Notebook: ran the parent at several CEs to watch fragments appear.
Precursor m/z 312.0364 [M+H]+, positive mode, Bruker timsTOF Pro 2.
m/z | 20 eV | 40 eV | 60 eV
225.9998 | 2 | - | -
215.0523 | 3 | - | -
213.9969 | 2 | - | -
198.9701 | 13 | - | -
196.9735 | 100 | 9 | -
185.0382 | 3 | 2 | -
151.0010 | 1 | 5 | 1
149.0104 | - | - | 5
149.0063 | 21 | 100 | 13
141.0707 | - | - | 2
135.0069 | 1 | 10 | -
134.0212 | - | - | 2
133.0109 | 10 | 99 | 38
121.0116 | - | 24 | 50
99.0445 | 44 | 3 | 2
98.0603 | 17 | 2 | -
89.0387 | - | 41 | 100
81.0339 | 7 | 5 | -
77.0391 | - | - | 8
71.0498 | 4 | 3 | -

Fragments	196.9735 C8H5O2S2+, 133.0109 C8H5S+, 99.0445 C5H7O2+, 98.0603 C5H8NO+
Formula	C13H13NO4S2
Name	3-(1-benzothiophene-3-sulfonamido)cyclobutane-1-carboxylic acid
Smiles	O=C(O)C1CC(NS(=O)(=O)c2csc3ccccc23)C1
